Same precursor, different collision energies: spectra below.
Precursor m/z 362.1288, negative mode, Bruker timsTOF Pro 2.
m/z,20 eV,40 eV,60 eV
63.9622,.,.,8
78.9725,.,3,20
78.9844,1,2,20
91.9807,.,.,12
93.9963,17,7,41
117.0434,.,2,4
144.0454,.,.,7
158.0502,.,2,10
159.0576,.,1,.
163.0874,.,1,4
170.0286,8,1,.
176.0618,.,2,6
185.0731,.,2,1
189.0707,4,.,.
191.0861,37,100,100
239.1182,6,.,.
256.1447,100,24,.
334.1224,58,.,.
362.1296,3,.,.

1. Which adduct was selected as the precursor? [M-H]-
2. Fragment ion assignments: 191.0861 C7H15N2O2S-; 93.9963 CH4NO2S-; 91.9807 CH2NO2S-; 78.9844 CH3O2S-; 78.9725 HNO2S-
3. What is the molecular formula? C16H21N5O3S
4. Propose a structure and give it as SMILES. CS(=O)(=O)NCC1CCCN(C(=O)c2cn(-c3ccccc3)nn2)C1
